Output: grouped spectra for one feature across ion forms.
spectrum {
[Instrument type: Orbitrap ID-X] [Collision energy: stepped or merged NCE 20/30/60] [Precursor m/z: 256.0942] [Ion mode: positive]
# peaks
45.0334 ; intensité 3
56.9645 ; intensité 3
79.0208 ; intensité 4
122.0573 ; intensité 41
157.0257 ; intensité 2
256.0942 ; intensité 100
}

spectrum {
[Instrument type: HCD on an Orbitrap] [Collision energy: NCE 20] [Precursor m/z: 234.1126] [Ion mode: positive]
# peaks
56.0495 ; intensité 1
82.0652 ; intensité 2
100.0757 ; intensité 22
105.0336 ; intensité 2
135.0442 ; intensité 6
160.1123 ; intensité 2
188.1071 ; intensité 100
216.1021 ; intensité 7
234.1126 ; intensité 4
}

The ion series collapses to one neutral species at 233.1050 from 256.0942 as [M+Na]+; 233.1053 from 234.1126 as [M+H]+.
Formula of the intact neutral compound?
C13H15NO3
For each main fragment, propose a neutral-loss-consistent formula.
from the [M+Na]+ precursor, 122.0573 C5H9NNaO+
2D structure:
O=C(O)C(c1ccccc1)N1CCCCC1=O
Assigned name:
2-(2-oxopiperidin-1-yl)-2-phenylacetic acid
